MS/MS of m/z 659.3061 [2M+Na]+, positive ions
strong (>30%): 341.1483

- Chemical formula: C17H22N2O4
- Major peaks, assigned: 341.1483 C17H22N2NaO4+
- Instrument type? Bruker timsTOF Pro 2
- Collision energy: 40 eV
- Collision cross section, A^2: 267.6
